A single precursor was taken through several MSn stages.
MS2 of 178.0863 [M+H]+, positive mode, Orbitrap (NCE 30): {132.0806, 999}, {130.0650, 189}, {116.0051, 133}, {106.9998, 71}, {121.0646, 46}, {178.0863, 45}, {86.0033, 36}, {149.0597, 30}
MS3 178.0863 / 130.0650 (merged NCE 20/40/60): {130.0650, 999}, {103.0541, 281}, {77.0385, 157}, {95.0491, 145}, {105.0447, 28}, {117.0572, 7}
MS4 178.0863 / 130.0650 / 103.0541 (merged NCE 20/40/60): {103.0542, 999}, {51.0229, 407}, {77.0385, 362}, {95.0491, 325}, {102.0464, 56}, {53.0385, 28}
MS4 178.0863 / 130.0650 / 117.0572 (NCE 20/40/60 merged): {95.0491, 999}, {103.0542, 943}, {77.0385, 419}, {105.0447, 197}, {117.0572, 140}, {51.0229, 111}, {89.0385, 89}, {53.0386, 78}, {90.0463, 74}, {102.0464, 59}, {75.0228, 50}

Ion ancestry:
C10H12NO2+, minus CH4O2 gives C9H8N+, minus CHN gives C8H7+
C10H12NO2+, minus CH4O2 gives C9H8N+, minus CH gives C8H7N+
Based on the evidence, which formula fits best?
C10H11NO2
Propose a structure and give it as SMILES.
O=C(O)C1CNCc2ccccc21
